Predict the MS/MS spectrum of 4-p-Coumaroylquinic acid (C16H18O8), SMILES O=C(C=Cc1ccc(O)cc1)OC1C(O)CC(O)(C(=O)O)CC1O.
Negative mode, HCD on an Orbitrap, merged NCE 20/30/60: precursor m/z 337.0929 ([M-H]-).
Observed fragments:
High, 30-100%: 93.0343 [C6H5O-] 173.0452 [C7H9O5-]. Mid, 5-30%: 67.0186 [C4H3O-] 119.0500 [C8H7O-] 163.0399 [C9H7O3-] 337.0907 [C16H17O8-]. Low, 0-5%: 59.0135 [C2H3O2-] 71.0135 [C3H3O2-] 111.0449 [C6H7O2-] 137.0242 [C7H5O3-] 155.0348 [C7H7O4-].
